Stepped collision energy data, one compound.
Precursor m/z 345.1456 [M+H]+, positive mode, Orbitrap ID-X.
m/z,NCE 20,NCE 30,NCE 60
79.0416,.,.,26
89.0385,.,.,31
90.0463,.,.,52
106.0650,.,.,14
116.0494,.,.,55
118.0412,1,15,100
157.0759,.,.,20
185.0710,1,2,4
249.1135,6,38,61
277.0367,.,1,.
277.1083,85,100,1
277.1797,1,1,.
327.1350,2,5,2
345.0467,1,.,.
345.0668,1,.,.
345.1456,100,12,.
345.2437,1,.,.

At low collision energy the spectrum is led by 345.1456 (C19H17N6O+); at high energy, 118.0412 (C8H6O+) takes over.
Question: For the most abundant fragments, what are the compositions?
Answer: 277.1083 C16H13N4O+, 249.1135 C15H13N4+, 157.0759 C10H9N2+, 118.0412 C8H6O+, 116.0494 C8H6N+, 106.0650 C7H8N+, 90.0463 C7H6+, 89.0385 C7H5+
Question: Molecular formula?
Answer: C19H16N6O
Question: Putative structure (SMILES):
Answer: O=C(Nc1cc(-c2ccncc2)[nH]n1)c1ccc(Cn2cccn2)cc1
